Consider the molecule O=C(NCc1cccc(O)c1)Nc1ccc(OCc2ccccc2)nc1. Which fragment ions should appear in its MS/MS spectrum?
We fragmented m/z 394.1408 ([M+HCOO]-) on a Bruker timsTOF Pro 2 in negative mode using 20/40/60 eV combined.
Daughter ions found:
108.0334 <0.877>, 122.0605 <0.138>, 135.0197 <0.331>, 148.0398 <0.381>, 213.0666 <0.174>, 213.0730 <0.052>, 257.0799 <0.200>, 348.1359 <1.000>
